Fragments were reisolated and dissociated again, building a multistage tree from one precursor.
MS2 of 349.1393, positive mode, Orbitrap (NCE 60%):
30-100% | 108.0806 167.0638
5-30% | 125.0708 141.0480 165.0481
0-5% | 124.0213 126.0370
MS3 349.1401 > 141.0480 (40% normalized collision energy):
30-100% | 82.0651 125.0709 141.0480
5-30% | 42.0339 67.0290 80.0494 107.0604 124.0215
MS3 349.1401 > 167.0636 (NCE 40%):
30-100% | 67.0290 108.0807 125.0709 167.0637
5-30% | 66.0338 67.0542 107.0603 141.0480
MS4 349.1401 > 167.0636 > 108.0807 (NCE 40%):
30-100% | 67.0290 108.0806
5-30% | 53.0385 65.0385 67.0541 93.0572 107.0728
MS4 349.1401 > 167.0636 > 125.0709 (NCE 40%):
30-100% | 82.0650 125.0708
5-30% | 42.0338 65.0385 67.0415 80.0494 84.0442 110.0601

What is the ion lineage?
C18H25N2OS2+ -(C12H16OS)-> C6H9N2S+
C18H25N2OS2+ -(C10H14OS)-> C8H11N2S+ -(CHNS)-> C7H10N+
1. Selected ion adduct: [M+H]+
2. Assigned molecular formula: C18H24N2OS2
3. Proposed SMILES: Cc1cc(C)nc(SCC[S+]([O-])c2ccc(C(C)(C)C)cc2)n1
